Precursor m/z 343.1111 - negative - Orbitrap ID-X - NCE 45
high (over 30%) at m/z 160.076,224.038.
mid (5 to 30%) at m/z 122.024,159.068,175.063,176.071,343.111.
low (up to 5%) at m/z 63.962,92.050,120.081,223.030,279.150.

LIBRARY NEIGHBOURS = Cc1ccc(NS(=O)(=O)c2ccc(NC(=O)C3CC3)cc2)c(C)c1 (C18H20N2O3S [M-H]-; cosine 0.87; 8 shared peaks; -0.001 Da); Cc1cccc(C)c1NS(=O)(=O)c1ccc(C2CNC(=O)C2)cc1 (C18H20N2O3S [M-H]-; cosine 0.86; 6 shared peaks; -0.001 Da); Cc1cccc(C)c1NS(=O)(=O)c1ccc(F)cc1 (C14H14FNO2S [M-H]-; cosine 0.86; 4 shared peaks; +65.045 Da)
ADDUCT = [M-H]-
NEUTRAL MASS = 344.1195
CANDIDATE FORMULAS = C12H21N6O2PS (-0.2 ppm), C11H17FN8O2S (+1.3 ppm), C18H20N2O3S (-3.2 ppm), C9H22FN6O3PS (-3.5 ppm); 39 CHNOPSFCl formulas within 5 ppm
FORMULA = C18H20N2O3S
PRECURSOR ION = C18H19N2O3S-
SMILES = c1cc(C)c(NS(=O)(=O)c2ccc(NC(=O)C3CC3)cc2)c(C)c1
